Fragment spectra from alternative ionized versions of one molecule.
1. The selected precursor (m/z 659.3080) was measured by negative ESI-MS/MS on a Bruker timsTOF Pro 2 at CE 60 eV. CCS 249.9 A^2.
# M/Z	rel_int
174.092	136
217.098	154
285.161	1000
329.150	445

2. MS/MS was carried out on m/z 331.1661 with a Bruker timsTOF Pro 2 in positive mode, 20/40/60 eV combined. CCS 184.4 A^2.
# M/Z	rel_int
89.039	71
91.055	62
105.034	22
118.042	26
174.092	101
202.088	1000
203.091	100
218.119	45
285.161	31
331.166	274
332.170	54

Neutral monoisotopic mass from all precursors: 330.1576 from 659.3080 as [2M-H]-; 330.1588 from 331.1661 as [M+H]+.
{"formula": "C18H22N2O4", "fragments": "from the [2M-H]- precursor, 329.150 C18H21N2O4-, 285.161 C17H21N2O2-, 217.098 C12H13N2O2-, 174.092 C11H12NO-", "smiles": "CC1(C(=O)O)CCN(C(=O)c2ccc(CN3CCCC3=O)cc2)C1"}
